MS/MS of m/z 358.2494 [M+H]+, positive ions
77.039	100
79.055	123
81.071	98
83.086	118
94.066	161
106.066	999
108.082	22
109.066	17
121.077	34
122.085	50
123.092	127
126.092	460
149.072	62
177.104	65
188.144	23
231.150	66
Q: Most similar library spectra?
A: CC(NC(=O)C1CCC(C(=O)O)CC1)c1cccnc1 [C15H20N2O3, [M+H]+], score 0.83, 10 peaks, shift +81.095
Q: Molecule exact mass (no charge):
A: 357.2416
Q: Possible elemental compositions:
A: C12H33FN7O2P (+1.1 ppm), C21H31N3O2 (+1.4 ppm), C18H32FN3O3 (-1.8 ppm), C16H31F4N3O (+5.0 ppm), C16H29F2N7 (-8.8 ppm); 23 CHNOPSFCl formulas within 10 ppm
Q: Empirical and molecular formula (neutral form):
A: C21H31N3O2
Q: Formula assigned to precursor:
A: C21H32N3O2+
Q: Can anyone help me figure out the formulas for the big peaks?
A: 126.092 C7H12NO+; 106.066 C7H8N+; 94.066 C6H8N+
Q: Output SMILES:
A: C1CCC(CC(=O)NC2CCC(C(=O)NCc3ccncc3C)CC2)C1
Q: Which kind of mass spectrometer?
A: Bruker timsTOF Pro 2
Q: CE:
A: 60 eV
Q: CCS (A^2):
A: 191.4
